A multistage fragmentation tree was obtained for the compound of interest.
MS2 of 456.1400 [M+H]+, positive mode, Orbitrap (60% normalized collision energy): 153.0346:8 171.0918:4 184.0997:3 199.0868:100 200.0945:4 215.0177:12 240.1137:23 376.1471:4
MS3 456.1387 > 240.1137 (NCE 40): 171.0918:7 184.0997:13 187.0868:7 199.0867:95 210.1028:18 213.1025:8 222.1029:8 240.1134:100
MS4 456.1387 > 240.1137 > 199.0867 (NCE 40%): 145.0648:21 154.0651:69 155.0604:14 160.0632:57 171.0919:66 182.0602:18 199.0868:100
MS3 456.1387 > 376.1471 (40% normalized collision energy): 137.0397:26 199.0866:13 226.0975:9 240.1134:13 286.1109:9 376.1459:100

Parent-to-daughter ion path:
C23H23FN3O4S+ -(C9H9FO3S)-> C14H14N3O+ -(C2H3N)-> C12H11N2O+
C23H23FN3O4S+ -(CHFO3)-> C22H22N3OS+
What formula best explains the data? C23H22FN3O4S
Which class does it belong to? Benzoxazepines
In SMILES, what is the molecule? Cc1c(C(=O)N2CCOc3ccc(-c4ccc(N)nc4)cc3C2)ccc(S(C)(=O)=O)c1F
